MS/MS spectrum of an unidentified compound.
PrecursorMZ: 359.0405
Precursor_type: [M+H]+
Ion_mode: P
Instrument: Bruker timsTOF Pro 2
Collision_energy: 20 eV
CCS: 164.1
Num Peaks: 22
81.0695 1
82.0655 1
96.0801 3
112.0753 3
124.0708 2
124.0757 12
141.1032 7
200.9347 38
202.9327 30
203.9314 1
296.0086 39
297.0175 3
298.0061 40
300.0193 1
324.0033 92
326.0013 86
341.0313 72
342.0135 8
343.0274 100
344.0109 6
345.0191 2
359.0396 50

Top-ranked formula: C14H16BrFN2O3. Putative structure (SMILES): NC(=O)CC1(O)CCCN(C(=O)c2cccc(F)c2Br)C1.
